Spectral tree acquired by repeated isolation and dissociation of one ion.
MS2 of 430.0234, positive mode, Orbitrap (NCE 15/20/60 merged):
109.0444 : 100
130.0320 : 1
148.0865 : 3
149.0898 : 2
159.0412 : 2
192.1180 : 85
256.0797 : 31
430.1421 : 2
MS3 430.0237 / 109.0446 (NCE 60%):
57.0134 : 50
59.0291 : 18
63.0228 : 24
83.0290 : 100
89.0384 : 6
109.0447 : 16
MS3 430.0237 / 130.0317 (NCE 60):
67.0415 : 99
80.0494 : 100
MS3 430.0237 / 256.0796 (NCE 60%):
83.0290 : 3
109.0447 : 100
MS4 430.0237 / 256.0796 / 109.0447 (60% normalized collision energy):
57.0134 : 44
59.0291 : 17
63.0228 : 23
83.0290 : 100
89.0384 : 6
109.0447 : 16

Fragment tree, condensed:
C16H18BrFN3O3S+, minus C9H12BrN3O3S gives C7H6F+
C16H18BrFN3O3S+, minus C11H10BrFN2O2 gives C5H8NOS+
Q: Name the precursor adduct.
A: [M+H]+
Q: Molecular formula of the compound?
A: C16H17BrFN3O3S
Q: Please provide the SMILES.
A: n1cc(Br)cnc1OC1CCCN(S(=O)(=O)Cc2ccc(F)cc2)C1
